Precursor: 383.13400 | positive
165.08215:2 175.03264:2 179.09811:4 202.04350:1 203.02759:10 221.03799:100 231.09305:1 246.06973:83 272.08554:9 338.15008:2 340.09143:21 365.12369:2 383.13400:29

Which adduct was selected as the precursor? [M+H]+. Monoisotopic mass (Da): 382.1264. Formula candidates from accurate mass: C20H19FN4OS (+1.0 ppm), C16H24F2O6S (+1.5 ppm), C11H20ClFN8O4 (-3.4 ppm), C19H23FO5S (+4.5 ppm), C12H23F5N4S2 (-4.5 ppm); 69 CHNOPSFCl formulas within 5 ppm. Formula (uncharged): C20H19FN4OS. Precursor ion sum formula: C20H20FN4OS+. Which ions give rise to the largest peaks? 340.09143 C18H15FN3OS+, 272.08554 C14H14N3OS+, 246.06973 C12H12N3OS+, 203.02759 C10H7N2OS+, 179.09811 C10H12FN2+. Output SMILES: O=C(c1csc(Nc2ccccc2)n1)N1CCN(c2ccccc2F)CC1. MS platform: Orbitrap ID-X. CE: NCE 30.
